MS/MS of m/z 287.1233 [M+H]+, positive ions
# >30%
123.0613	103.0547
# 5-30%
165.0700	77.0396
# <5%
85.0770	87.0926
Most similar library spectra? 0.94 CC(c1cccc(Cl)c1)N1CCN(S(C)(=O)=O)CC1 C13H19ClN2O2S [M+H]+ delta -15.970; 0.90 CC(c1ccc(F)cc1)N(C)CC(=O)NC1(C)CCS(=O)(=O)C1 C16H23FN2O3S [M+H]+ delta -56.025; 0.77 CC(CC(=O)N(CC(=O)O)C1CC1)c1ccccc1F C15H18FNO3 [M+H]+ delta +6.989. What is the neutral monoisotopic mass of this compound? 286.1151. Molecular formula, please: C13H19FN2O2S. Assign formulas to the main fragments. 123.0613 C8H8F+; 103.0547 C8H7+; 85.0770 C4H9N2+. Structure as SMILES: CC(c1ccc(F)cc1)N1CCN(S(C)(=O)=O)CC1. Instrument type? Bruker timsTOF Pro 2. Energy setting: 20/40/60 eV combined. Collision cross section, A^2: 160.8.
